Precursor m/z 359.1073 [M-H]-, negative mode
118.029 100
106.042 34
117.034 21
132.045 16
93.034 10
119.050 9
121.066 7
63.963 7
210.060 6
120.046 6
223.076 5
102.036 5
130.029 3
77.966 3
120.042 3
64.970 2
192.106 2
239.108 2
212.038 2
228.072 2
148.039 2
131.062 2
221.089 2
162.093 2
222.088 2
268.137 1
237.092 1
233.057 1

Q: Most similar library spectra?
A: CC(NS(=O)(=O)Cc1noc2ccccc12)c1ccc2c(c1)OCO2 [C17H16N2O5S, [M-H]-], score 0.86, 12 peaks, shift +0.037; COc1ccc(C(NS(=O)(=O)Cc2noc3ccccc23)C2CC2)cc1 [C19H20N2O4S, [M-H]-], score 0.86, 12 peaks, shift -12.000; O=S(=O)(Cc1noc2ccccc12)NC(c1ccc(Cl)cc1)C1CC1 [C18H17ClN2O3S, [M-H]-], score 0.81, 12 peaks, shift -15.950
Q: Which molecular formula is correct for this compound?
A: C18H20N2O4S
Q: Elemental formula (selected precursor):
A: C18H19N2O4S-
Q: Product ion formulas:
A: 132.045 C8H6NO-; 118.029 C7H4NO-; 117.034 C8H5O-; 106.042 C7H6O-; 93.034 C6H5O-
Q: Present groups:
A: sulfonamide, benzene ring
Q: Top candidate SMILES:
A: CCOc1cccc(C(C)NS(=O)(=O)Cc2noc3ccccc23)c1
Q: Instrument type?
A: Bruker timsTOF Pro 2
Q: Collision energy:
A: 40 eV
Q: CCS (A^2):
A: 182.1
